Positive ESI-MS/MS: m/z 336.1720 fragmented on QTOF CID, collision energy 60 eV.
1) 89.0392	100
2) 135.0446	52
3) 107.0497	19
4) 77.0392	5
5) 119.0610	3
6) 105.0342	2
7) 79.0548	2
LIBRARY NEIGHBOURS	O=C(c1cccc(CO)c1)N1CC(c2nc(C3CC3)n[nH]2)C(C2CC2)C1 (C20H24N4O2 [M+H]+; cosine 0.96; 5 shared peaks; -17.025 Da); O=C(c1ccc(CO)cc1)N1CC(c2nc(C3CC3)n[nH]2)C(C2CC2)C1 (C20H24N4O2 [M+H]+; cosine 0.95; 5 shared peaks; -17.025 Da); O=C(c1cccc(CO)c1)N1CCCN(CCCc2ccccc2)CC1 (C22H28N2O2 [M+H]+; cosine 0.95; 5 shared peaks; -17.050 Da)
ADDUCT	[M+H]+
FORMULA	C20H21N3O2
SMILES	O=C(c1cccc(CO)c1)N1CCCC(n2cnc3ccccc32)C1
